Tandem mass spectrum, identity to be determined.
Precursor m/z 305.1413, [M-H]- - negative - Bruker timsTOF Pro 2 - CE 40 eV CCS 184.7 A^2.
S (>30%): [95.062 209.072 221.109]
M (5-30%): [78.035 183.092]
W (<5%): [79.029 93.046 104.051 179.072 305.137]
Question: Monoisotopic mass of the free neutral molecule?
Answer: 306.1481
Question: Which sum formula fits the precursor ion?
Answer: C18H17N4O-
Question: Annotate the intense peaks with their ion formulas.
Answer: 209.072 C13H9N2O-; 183.092 C12H11N2-; 95.062 C5H7N2-; 79.029 C4H3N2-; 78.035 C5H4N-
Question: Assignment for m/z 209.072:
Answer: C13H9N2O-
Question: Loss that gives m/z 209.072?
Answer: C5H8N2
Question: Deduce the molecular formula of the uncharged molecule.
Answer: C18H18N4O
Question: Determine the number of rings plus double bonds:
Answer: 12
Question: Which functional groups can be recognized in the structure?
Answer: amide, benzene ring, pyridine, pyrazole
Question: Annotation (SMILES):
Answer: c1(Cc2ccncc2)ccc(NC(=O)c2n[nH]c(C)c2C)cc1
